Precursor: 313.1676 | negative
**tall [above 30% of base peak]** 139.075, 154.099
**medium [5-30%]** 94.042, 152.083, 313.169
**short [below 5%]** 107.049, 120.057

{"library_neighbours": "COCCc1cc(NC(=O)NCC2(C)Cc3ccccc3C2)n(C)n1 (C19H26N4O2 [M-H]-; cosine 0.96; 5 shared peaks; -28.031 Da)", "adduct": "[M-H]-", "neutral_mass": "314.1743", "formula": "C17H22N4O2", "precursor_ion": "C17H21N4O2-", "fragments": "154.099 C7H12N3O-, 152.083 C7H10N3O-, 94.042 C4H4N3-", "rdbe": "9", "groups": "methoxy; urea; benzene ring; pyrazole", "smiles": "COCCc1cc(NC(=O)NC2Cc3ccccc3C2)n(C)n1", "instrument": "Bruker timsTOF Pro 2", "collision_energy": "20/40/60 eV combined", "ccs": "189.7"}
